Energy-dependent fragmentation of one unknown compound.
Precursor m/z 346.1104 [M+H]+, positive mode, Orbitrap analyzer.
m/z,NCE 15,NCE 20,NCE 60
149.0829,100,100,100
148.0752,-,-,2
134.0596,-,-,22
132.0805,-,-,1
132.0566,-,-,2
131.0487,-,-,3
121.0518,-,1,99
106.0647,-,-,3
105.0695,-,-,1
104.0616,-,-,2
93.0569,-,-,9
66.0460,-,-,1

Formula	C18H19NO4S
Smiles	O=S(=O)(Nc1cccc2c1OCCC2)c1ccc2c(c1)CCCO2
